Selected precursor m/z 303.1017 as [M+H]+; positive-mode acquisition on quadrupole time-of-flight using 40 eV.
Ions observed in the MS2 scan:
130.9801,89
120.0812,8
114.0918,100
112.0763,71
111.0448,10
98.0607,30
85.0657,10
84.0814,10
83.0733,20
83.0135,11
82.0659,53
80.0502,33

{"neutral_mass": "302.0936", "precursor_ion": "C12H19N2O5S+", "formula": "C12H18N2O5S", "groups": "amide; methoxy; sulfonamide; pyrrolidine; furan", "smiles": "CNC(=O)C1(COC)CCCN1S(=O)(=O)c1ccoc1"}
